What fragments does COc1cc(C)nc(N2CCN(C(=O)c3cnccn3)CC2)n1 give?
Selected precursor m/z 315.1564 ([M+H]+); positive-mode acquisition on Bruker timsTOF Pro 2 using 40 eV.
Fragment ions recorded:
79.0298:40 83.0612:5 106.0407:32 107.0245:30 109.0765:4 123.0560:18 132.0561:5 140.0823:6 150.0671:58 166.0982:100 176.0827:18 192.1136:6 207.1248:5 272.1146:9 297.1462:9 315.1576:10
Collision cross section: 171.0
